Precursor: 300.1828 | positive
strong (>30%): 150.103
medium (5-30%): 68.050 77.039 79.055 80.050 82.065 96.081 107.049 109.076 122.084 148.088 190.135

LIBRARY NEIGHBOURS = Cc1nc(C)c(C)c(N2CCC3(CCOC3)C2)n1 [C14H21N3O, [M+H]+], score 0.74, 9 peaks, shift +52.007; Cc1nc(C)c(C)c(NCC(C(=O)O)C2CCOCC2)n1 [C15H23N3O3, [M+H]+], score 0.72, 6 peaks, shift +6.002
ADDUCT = [M+H]+
CANDIDATE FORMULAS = C16H21N5O (+3.1 ppm), C10H23F2N5O3 (-4.6 ppm), C16H29NS2 (+4.6 ppm), C8H25N7O3S (+5.2 ppm), C12H27ClFN3O2 (-6.9 ppm); 15 CHNOPSFCl formulas within 10 ppm
FORMULA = C16H21N5O
SMILES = Cc1nc(C)c(C)c(N2CCC(c3nc(C4CC4)no3)C2)n1
INSTRUMENT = Bruker timsTOF Pro 2
COLLISION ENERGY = 60 eV
CCS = 175.0
